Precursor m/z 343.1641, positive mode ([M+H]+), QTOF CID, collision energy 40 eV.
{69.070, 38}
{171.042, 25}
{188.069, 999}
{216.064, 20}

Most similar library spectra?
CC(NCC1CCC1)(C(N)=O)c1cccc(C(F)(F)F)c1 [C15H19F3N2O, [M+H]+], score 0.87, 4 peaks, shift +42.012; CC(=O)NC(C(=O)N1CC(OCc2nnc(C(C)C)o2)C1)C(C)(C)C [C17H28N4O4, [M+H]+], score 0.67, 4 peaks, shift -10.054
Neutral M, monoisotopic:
342.1555
Give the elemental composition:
C17H21F3N2O2
Product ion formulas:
188.069 C9H9F3N+; 69.070 C5H9+
SMILES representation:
CC(=O)NC(C)(C(=O)NC(C)C1CC1)c1cccc(C(F)(F)F)c1
